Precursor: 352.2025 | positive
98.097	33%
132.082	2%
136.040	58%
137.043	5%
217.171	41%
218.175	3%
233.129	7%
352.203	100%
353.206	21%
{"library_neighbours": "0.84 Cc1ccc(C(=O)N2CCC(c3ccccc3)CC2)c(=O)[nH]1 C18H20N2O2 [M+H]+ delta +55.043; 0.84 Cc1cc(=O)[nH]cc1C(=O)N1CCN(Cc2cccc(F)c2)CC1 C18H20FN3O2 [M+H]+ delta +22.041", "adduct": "[M+H]+", "neutral_mass": "351.1947", "formula": "C21H25N3O2", "precursor_ion": "C21H26N3O2+", "fragments": "217.171 C14H21N2+, 136.040 C7H6NO2+, 98.097 C6H12N+", "groups": "amide; aniline nitrogen; benzene ring; pyridine; piperidine", "smiles": "Cc1cc(=O)[nH]cc1C(=O)N1CCC(CN2CCc3ccccc32)CC1", "instrument": "Bruker timsTOF Pro 2", "collision_energy": "20 eV", "ccs": "189.7"}
